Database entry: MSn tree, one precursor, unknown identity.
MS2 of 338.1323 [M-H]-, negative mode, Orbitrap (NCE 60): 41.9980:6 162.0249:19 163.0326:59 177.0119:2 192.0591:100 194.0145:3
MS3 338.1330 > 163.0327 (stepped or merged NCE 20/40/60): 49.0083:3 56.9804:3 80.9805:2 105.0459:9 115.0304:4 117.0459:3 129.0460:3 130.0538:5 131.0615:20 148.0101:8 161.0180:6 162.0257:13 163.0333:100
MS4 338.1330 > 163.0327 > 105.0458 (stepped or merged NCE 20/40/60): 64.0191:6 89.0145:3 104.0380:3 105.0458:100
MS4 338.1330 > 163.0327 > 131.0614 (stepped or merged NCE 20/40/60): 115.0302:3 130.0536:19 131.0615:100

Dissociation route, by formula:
C19H20N3OS- -(C11H13NO)-> C8H7N2S- -(C2H2S)-> C6H5N2-
C19H20N3OS- -(C11H13NO)-> C8H7N2S- -(S)-> C8H7N2-
Deduce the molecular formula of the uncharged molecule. C19H21N3OS. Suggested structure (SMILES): CCC(C(=O)NCCc1ncc(-c2cccs2)[nH]1)c1ccccc1.
